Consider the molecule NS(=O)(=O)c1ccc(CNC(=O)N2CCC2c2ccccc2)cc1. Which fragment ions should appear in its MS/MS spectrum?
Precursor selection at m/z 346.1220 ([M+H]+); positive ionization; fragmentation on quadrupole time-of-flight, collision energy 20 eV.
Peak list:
-----
{118.0658, 6}
{161.0713, 28}
{170.0276, 3}
{185.0378, 9}
{189.0780, 35}
{215.0930, 3}
{225.0335, 100}
{226.0418, 3}
{227.0302, 4}
{242.0605, 89}
{243.0474, 2}
{244.0527, 3}
{269.1393, 4}
{346.1225, 5}
-----
Collision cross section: 182.4
